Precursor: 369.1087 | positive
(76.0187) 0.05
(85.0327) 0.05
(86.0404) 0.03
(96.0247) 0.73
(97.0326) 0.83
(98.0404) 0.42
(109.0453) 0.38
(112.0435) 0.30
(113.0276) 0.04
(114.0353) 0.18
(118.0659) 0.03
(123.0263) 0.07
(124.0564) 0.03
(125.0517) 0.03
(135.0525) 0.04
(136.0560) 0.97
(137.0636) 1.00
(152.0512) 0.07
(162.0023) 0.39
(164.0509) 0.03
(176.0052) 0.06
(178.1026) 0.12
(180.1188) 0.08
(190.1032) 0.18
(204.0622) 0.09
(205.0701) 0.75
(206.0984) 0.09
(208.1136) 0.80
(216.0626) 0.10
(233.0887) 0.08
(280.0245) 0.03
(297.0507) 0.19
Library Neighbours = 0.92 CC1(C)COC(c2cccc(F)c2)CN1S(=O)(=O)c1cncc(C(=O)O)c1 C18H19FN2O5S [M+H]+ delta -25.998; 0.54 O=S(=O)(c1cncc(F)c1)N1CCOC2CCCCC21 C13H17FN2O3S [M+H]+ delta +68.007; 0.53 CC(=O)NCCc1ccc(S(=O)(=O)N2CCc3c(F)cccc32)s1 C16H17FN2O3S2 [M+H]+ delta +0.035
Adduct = [M+H]+
Candidate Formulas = C17H18F2N2O3S (+2.2 ppm), C15H18ClFN6S (+7.6 ppm), C15H17F5N2OS (+8.8 ppm); 139 CHNOPSFCl formulas within 10 ppm
Formula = C17H18F2N2O3S
Groups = sulfonamide, benzene ring, pyridine, morpholine, aryl fluoride
Smiles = CC1(C)COC(c2cccc(F)c2)CN1S(=O)(=O)c1cncc(F)c1
Instrument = Bruker timsTOF Pro 2
Collision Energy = 40 eV
Ccs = 172.7
